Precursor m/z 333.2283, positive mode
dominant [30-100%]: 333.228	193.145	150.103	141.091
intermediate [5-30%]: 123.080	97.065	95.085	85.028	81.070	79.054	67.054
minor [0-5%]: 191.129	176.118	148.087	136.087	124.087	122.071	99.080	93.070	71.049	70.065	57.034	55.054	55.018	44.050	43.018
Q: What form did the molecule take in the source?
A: [M+H]+
Q: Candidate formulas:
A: C18H28N4O2 (-0.6 ppm), C18H36OS2 (+0.8 ppm), C13H29ClN8 (+2.0 ppm), C11H25FN10O (+4.0 ppm); 8 CHNOPSFCl formulas within 5 ppm
Q: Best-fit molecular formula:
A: C18H28N4O2
Q: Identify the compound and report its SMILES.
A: C1CN(C(=O)CCC2CCCCO2)CCN1c1cc(C2CC2)[nH]n1
Q: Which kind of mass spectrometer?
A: Orbitrap ID-X
Q: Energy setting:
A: NCE 20/30/60 merged
